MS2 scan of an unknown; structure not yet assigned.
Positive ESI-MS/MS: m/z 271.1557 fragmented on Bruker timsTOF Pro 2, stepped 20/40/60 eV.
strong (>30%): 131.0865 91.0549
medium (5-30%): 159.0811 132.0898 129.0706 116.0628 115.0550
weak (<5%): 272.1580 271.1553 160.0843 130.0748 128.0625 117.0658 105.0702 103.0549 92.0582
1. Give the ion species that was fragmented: [M+H]+
2. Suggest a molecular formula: C15H18N4O
3. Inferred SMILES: Cc1cccc(C2(C(=O)N(C)Cc3nnc[nH]3)CC2)c1
